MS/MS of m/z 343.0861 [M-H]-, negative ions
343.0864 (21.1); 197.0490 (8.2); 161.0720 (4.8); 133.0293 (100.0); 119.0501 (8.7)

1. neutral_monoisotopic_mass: 344.0928
2. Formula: C18H17ClN2O3
3. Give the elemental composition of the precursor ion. C18H16ClN2O3-
4. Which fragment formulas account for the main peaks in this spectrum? 197.0490 C9H10ClN2O-; 161.0720 C9H9N2O-; 133.0293 C8H5O2-; 119.0501 C8H7O-
5. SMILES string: CN(C)C(=O)c1ccc(Cl)c(NC(=O)C2COc3ccccc32)c1
6. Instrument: Bruker timsTOF Pro 2
7. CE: stepped 20/40/60 eV
8. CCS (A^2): 183.2
